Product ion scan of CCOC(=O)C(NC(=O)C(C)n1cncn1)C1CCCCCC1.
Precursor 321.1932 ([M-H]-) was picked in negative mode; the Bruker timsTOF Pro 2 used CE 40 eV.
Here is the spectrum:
strong: 68.0260
medium: 93.0205 195.0902 206.1188 247.1571
weak: 124.1135 138.0196 193.1350
